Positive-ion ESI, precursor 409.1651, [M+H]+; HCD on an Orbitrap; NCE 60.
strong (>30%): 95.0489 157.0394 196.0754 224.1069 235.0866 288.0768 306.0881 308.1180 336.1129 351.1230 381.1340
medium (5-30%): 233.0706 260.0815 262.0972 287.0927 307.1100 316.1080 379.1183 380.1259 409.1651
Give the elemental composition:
C25H20N4O2
Connectivity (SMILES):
CCOc1ccc(-n2nc3c(=O)[nH]nc(-c4ccccc4)c3c2-c2ccccc2)cc1
